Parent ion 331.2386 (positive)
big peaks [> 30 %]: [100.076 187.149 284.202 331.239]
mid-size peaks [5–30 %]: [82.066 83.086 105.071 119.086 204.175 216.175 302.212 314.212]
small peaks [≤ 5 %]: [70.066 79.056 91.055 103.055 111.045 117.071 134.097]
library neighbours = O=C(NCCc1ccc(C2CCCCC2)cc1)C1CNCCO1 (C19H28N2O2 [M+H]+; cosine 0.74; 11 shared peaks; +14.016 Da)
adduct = [M+H]+
candidate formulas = C20H30N2O2 (+1.8 ppm), C19H35ClO2 (-3.7 ppm), C13H27FN8O (+6.5 ppm), C15H28F2N6 (-9.2 ppm); 14 CHNOPSFCl formulas within 10 ppm
formula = C20H30N2O2
fragments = 284.202 C19H26NO+, 187.149 C14H19+, 100.076 C5H10NO+
groups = amide; primary amine; benzene ring
smiles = NC1(C(=O)NCCc2ccc(C3CCCCC3)cc2)CCOCC1
instrument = Bruker timsTOF Pro 2
collision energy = 20/40/60 eV combined
ccs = 184.0
